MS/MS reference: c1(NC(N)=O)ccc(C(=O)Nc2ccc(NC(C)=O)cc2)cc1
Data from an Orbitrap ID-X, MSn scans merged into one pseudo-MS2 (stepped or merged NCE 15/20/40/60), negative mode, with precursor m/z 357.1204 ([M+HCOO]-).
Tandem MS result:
strong (>30%): 268.1081 311.1136 175.0506 149.0714 133.0403
medium (5-30%): 92.0502 226.0978 41.9982 106.0533 294.0874 105.0455
weak (<5%): 225.0899
